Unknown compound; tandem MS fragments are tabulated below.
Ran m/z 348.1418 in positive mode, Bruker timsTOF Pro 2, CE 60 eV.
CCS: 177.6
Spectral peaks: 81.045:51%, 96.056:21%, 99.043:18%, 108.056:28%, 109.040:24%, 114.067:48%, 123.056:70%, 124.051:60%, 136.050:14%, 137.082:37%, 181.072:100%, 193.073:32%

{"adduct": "[M+H]+", "neutral_mass": "347.1342", "precursor_ion": "C14H18N7O4+", "fragments": "193.073 C8H9N4O2+, 181.072 C7H9N4O2+, 137.082 C6H9N4+, 124.051 C5H6N3O+, 123.056 C6H7N2O+, 114.067 C4H8N3O+, 108.056 C5H6N3+, 81.045 C4H5N2+", "formula": "C14H17N7O4", "groups": "amide, methoxy, imidazole, pyrazole, pyrimidine", "smiles": "COc1cc(NC(=O)CCn2cnc3c2c(=O)n(C)c(=O)n3C)n[nH]1"}
